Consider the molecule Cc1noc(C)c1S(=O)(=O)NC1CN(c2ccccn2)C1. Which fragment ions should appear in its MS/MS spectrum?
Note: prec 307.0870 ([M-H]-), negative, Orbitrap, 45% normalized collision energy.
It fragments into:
**dominant, over 30%** 63.9618 [O2S-], 64.9697 [HO2S-], 93.0451 [C5H5N2-], 105.9962 [C2H4NO2S-], 201.0329 [C7H9N2O3S-]
**intermediate, 5 to 30%** 95.0608 [C5H7N2-], 96.0448 [C5H6NO-], 107.0608 [C6H7N2-], 122.0478, 160.0065 [C5H6NO3S-], 212.0486 [C8H10N3O2S-], 307.0859 [C13H15N4O3S-]
**minor, up to 5%** 110.0605, 119.0609 [C7H7N2-], 137.0711, 148.0873 [C8H10N3-]
